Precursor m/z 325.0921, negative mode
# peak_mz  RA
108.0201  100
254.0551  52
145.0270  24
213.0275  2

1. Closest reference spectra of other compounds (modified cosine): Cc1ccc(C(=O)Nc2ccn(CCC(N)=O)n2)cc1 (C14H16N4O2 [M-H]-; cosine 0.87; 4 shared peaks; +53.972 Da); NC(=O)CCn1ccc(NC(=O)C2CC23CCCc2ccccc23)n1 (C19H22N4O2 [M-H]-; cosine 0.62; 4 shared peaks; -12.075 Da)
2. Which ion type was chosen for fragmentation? [M-H]-
3. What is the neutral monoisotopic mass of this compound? 326.0991
4. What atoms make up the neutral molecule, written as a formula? C14H13F3N4O2
5. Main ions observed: 254.0551 C11H7F3N3O-; 145.0270 C7H4F3-; 108.0201 C4H2N3O-
6. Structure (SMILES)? NC(=O)CCn1ccc(NC(=O)c2ccc(C(F)(F)F)cc2)n1
7. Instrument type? Bruker timsTOF Pro 2
8. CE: 40 eV
9. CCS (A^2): 174.1
